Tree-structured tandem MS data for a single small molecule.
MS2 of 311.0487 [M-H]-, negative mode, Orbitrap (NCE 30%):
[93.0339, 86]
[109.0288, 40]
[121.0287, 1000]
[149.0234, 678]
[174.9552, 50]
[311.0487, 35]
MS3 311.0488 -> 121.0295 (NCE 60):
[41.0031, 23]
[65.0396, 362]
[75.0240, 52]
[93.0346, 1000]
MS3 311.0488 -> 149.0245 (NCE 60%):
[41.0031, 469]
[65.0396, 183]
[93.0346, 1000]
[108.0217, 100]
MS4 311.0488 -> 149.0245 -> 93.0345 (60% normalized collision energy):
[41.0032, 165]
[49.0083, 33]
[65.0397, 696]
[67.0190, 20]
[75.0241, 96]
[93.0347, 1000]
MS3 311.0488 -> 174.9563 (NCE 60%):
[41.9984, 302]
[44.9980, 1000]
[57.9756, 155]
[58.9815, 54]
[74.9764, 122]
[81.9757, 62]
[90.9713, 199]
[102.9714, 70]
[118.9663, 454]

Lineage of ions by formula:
C16H11N2O3S- -(C9H6N2OS)-> C7H5O2-
C16H11N2O3S- -(C8H6N2S)-> C8H5O3- -(C2O2)-> C6H5O-
Based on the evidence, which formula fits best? C16H12N2O3S. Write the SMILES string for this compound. O=C(Nc1ccc2ncsc2c1)C1COc2ccccc2O1.
